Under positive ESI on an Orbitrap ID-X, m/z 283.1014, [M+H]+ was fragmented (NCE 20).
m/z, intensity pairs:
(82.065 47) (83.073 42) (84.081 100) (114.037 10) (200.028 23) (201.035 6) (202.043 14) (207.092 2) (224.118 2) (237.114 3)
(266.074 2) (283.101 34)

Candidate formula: C15H14N4S. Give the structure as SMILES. N#Cc1ccc(-c2csc(NN=C3CCCC3)n2)cc1. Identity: Remodelin.
